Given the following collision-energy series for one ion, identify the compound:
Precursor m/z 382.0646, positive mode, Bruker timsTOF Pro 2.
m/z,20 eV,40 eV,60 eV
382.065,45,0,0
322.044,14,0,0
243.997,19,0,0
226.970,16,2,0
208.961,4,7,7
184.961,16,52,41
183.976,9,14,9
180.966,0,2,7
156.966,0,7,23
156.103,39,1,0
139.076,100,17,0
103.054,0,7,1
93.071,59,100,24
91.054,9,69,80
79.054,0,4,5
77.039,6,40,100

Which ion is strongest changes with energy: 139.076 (C8H11O2+) at the low end, 77.039 (C6H5+) at the high end.
1. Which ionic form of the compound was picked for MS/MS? [M+H]+
2. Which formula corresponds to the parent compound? C17H20BrNO4
3. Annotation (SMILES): O=C(O)CC(NC(=O)C1CC12CCOCC2)c1ccc(Br)cc1
